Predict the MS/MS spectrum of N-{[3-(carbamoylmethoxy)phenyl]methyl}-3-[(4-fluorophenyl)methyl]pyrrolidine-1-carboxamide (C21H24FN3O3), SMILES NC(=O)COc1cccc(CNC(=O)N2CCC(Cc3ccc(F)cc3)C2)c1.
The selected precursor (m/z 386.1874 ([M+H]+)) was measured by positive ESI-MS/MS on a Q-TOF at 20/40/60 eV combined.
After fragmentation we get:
Low abundance [below 5%] | 161.0770 [C11H10F+]; 178.1032 [C11H13FN+]; 221.1090 [C12H14FN2O+]; 343.1823 [C20H24FN2O2+]
Less abundant [5-30%] | 107.0498; 135.0613 [C9H8F+]; 163.0925 [C11H12F+]; 206.0981 [C12H13FNO+]
Abundant [above 30% of base peak] | 109.0458 [C7H6F+]; 164.0726; 180.1191 [C11H15FN+]; 386.1887 [C21H25FN3O3+]
